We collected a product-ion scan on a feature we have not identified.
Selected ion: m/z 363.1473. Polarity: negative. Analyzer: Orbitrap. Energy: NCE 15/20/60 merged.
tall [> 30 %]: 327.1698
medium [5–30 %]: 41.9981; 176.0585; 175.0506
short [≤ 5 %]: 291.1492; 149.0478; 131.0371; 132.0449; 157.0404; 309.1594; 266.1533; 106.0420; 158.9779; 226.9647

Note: [M+Cl]- assumed; M = 363.1473 - 34.9694 = 328.1779 Da.
Formula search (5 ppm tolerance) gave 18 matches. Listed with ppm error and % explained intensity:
C14H25ClN6O +0.2 ppm, 85%
C13H25N6O2P +0.7 ppm, 91%
C19H24N2O3 -2.4 ppm, 94%
C10H26FN6O3P -2.8 ppm, 86%
C12H24N8OS -4.5 ppm, 93%
C12H24N8OS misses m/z 266.1533; C19H24N2O3 gets it as C18H20NO-.
Formula C19H24N2O3 matches the most product ion signal (-2.4 ppm, 9 rings plus double bonds).
Assigned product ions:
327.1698 C19H23N2O3-, loss of hydrogen chloride (ClH)
176.0585 C9H8N2O2-, loss of C10H16ClO
175.0506 C9H7N2O2-, loss of C10H17ClO
157.0404 C9H5N2O-, loss of C10H19ClO2
132.0449 C8H6NO-, loss of C11H18ClNO2
41.9981 CNO-, loss of C18H24ClNO2; cyanate
Any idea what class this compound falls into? Benzenoids > Benzene and substituted derivatives > Benzoic acids and derivatives
Identified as labetalol (C19H24N2O3); SMILES: c1cc(O)c(C(N)=O)cc1C(O)CNC(C)CCc1ccccc1
